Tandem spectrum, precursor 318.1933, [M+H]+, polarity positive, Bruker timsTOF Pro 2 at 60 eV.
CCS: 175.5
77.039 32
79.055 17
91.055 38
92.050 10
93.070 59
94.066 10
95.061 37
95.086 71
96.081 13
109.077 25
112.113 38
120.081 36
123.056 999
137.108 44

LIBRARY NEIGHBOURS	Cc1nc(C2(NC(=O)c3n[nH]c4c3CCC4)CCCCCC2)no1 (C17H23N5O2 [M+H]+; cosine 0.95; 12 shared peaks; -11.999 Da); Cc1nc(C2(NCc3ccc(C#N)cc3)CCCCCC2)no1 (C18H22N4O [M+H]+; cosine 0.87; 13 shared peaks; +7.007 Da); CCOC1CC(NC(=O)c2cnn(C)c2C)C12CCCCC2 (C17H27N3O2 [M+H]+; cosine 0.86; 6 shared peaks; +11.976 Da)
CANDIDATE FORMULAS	C8H25ClFN9O (+1.8 ppm), C14H28N3O3P (-2.5 ppm), C16H23N5O2 (+2.7 ppm), C11H23F4N5O (+6.8 ppm), C13H24F5N3 (-9.5 ppm); 15 CHNOPSFCl formulas within 10 ppm
FORMULA	C16H23N5O2
FRAGMENTS	137.108 C8H13N2+; 123.056 C6H7N2O+; 120.081 C8H10N+; 112.113 C7H14N+; 95.086 C7H11+; 95.061 C5H7N2+; 93.070 C7H9+; 91.055 C7H7+
GROUPS	amide; pyrazole
SMILES	Cc1nc(C2(NC(=O)c3n[nH]c(C)c3C)CCCCCC2)no1
